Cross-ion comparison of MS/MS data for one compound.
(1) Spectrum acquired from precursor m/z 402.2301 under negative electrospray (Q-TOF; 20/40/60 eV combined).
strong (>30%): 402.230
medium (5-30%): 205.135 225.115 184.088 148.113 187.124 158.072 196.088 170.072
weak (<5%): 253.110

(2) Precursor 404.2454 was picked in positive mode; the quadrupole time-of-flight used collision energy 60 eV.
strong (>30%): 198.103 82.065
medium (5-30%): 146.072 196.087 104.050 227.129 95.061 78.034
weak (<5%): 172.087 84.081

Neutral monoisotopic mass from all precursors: 403.2374 from 402.2301 as [M-H]-; 403.2381 from 404.2454 as [M+H]+.
{"formula": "C24H29N5O", "fragments": "from the [M+H]+ precursor, 227.129 C13H15N4+, 198.103 C12H12N3+, 196.087 C12H10N3+, 146.072 C8H8N3+, 82.065 C5H8N+", "smiles": "N(C(=O)CN1CCCC1c1nc(-c2ccccc2)n[nH]1)c1c(CC)cccc1CC"}
